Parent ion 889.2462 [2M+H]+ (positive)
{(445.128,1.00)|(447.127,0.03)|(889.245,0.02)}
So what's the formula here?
C17H19F3N6O3S
Instrument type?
Bruker timsTOF Pro 2
Energy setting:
20 eV
Collision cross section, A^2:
273.2
